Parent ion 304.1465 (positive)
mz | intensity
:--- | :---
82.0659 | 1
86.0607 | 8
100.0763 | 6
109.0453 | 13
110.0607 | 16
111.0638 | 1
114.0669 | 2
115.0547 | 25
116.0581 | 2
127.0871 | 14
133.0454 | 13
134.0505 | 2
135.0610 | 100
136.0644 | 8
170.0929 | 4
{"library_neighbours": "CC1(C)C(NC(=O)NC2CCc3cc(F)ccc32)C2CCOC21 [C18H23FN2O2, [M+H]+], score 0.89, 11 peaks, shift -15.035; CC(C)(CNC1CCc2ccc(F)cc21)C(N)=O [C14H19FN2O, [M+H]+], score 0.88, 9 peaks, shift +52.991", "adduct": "[M+H]+", "candidate_formulas": "C16H18FN3O2 (+3.0 ppm), C10H20F3N3O4 (-4.5 ppm), C11H19ClFN7 (+5.9 ppm), C19H17N3O (+6.8 ppm); 28 CHNOPSFCl formulas within 10 ppm", "formula": "C16H18FN3O2", "precursor_ion": "C16H19FN3O2+", "fragments": "135.0610 C9H8F+, 127.0871 C6H11N2O+, 115.0547 C9H7+", "smiles": "CCc1onc(C)c1NC(=O)NC1CCc2cc(F)ccc21", "instrument": "Bruker timsTOF Pro 2", "collision_energy": "stepped 20/40/60 eV", "ccs": "173.5"}
